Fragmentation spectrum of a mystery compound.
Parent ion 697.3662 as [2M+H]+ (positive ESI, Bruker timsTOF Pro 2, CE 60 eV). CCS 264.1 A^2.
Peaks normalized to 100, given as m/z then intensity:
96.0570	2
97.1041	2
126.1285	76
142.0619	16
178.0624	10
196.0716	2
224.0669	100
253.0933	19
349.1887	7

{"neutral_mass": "348.1798", "precursor_ion": "C34H49N8O8+", "fragments": "253.0933 C10H13N4O4+; 224.0669 C9H10N3O4+; 178.0624 C8H8N3O2+; 142.0619 C5H8N3O2+; 126.1285 C8H16N+", "formula": "C17H24N4O4", "rdbe": "8", "groups": "carboxylic acid, amide, lactam, pyrazole", "smiles": "N1(C2CCC(C)CC2)CC(C(=O)Nc2ccn(CC(=O)O)n2)CC1=O"}
